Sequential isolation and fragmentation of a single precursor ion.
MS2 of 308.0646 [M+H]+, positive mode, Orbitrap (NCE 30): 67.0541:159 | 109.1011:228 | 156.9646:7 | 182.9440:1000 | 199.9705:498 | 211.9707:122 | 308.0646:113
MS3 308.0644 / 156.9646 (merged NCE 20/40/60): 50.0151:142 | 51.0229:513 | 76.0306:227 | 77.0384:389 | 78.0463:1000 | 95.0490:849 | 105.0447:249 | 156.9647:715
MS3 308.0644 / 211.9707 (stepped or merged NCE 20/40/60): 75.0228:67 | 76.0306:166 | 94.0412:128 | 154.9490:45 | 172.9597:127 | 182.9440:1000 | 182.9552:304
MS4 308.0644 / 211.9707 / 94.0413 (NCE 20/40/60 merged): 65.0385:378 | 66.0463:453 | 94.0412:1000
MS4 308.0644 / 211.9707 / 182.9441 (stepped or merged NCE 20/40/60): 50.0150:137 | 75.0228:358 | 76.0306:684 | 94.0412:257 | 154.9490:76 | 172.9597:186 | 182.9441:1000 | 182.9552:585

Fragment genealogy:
C15H19BrNO+, minus C9H13NO gives C6H6Br+
C15H19BrNO+, minus C7H12 gives C8H7BrNO+, minus C2HBrN gives C6H6O+
C15H19BrNO+, minus C7H12 gives C8H7BrNO+, minus CH3N gives C7H4BrO+
{"formula": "C15H18BrNO", "smiles": "O=C(NCCC1=CCCCC1)c1ccccc1Br"}
